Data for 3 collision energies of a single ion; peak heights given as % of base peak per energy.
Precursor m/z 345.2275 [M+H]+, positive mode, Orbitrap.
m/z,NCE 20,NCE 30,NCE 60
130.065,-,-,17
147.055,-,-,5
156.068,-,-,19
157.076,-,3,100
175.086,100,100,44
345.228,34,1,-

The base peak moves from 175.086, C10H11N2O+, at the lowest energy to 157.076, C10H9N2+, at the highest.
{"fragments": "175.086 C10H11N2O+, 157.076 C10H9N2+, 156.068 C10H8N2+, 130.065 C9H8N+", "formula": "C19H28N4O2", "smiles": "CC(C)C(=O)NC1CCCN(C(=O)c2cccnc2N2CCCC2)C1"}
